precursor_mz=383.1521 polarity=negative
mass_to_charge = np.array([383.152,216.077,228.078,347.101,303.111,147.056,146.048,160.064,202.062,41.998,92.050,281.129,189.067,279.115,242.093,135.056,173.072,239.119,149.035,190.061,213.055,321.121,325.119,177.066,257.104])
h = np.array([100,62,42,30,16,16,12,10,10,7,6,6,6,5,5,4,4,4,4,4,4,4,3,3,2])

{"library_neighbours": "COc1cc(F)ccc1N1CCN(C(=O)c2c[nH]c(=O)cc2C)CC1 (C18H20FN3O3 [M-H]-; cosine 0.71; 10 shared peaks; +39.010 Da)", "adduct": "[M-H]-", "neutral_mass": "384.1598", "formula": "C20H21FN4O3", "precursor_ion": "C20H20FN4O3-", "rdbe": "12", "smiles": "COc1cc(F)ccc1N1CCN(C(=O)c2ccc3[nH]c(=O)n(C)c3c2)CC1", "instrument": "Orbitrap ID-X", "collision_energy": "merged NCE 20/45/60"}
